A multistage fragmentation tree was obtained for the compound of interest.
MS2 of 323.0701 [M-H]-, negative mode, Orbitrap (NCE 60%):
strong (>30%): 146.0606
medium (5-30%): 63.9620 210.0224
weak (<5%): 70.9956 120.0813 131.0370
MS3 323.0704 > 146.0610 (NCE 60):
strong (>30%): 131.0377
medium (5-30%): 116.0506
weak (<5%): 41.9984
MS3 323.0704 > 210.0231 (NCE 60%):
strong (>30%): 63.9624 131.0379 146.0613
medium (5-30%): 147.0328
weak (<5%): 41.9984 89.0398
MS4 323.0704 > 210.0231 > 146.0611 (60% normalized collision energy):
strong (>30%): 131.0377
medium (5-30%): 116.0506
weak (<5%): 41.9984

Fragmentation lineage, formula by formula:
C14H15N2O5S- -(C5H7NO4S)-> C9H8NO-
C14H15N2O5S- -(C5H7NO2)-> C9H8NO3S- -(O2S)-> C9H8NO-
formula: C14H16N2O5S
smiles: CN1C(=O)Cc2cc(S(=O)(=O)N3CCCC3C(=O)O)ccc21
